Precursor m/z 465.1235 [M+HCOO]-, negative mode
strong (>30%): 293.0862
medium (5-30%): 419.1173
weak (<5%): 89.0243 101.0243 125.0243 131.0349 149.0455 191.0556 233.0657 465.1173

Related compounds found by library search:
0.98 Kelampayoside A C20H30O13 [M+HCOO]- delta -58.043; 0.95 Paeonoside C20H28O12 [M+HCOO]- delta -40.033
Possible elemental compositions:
C12H25ClN4O10 (-1.5 ppm), C14H28Cl2FN4O3P (-1.7 ppm), C17H24O12 (-3.5 ppm); 105 CHNOPSFCl formulas within 5 ppm
So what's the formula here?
C17H24O12
Major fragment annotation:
419.1173 C17H23O12-; 293.0862 C11H17O9-; 233.0657 C9H13O7-
Chemical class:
Organic oxygen compounds > Organooxygen compounds > Carbohydrates and carbohydrate conjugates
Functional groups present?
alcohol, glycoside
Elucidated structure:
Cc1occc(=O)c1OC1OC(COC2OCC(O)(CO)C2O)C(O)C(O)C1O
Which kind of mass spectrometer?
Orbitrap ID-X
Energy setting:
NCE 15%
